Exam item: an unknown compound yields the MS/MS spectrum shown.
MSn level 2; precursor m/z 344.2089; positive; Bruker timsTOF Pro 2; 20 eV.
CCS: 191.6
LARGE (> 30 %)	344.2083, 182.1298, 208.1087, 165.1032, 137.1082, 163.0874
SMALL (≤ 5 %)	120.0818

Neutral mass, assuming [M+H]+: 344.2089 - 1.0073 = 343.2016 Da.
Q: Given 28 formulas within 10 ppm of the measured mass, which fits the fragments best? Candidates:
C15H26FN5O3 -1.0 ppm, 100%
C18H25N5O2 +2.3 ppm, 100%
C16H30N3O3P -2.5 ppm, 100%
Parsimony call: C18H25N5O2 (+2.3 ppm, RDBE 9) beats C15H26FN5O3, which covers the fragments equally but needs more heteroatom kinds.
Assign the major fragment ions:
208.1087 C10H14N3O2+, loss of C8H12N2
182.1298 C9H16N3O+, loss of C9H10N2O
165.1032 C9H13N2O+, loss of C9H13N3O
163.0874 C9H11N2O+, loss of C9H15N3O
137.1082 C8H13N2+, loss of C10H13N3O2
Which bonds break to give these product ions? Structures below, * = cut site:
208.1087 *C(=O)NCc1c(CC)c(CC)n[nH]c1=O
182.1298 *NCc1c(CC)c(CC)n[nH]c1=O
165.1032 *Cc1c(CC)c(CC)n[nH]c1=O
163.0874 *C(=O)NCc1cc(C)nc(C)c1
Conclusion: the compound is CCc1n[nH]c(=O)c(CNC(=O)NCc2cc(C)nc(C)c2)c1CC, formula C18H25N5O2.
